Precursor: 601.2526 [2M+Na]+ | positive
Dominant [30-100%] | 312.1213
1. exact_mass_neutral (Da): 289.1314
2. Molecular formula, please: C16H19NO4
3. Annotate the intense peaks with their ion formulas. 312.1213 C16H19NNaO4+
4. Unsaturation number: 8
5. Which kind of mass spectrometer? Bruker timsTOF Pro 2
6. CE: 40 eV
7. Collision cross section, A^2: 230.7
